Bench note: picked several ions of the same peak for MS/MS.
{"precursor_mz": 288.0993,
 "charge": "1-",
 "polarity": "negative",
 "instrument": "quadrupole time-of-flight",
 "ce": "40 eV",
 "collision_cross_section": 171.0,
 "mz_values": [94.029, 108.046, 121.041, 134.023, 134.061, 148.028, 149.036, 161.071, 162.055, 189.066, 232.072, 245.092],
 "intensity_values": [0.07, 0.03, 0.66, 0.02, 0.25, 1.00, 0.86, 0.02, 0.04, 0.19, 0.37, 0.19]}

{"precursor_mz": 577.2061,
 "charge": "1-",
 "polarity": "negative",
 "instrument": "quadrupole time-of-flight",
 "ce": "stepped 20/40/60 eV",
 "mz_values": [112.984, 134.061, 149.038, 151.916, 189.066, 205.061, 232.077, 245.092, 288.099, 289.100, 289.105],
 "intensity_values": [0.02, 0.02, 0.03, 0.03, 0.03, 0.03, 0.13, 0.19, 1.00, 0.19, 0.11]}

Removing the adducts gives 289.1066 from 288.0993 as [M-H]-; 289.1067 from 577.2061 as [2M-H]-.
FORMULA	C14H15N3O4
FRAGMENTS	from the [2M-H]- precursor, 288.099 C14H14N3O4-; 245.092 C13H13N2O3-; 189.066 C10H9N2O2-
SMILES	CC1Oc2ccc(NC(=O)C3CCC(=O)N3)cc2NC1=O
